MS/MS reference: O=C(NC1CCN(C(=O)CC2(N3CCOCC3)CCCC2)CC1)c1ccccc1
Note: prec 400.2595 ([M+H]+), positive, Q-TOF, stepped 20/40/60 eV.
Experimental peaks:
```
400.260 31
313.192 6
205.135 4
154.123 100
105.034 9
```
CCS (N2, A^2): 198.1
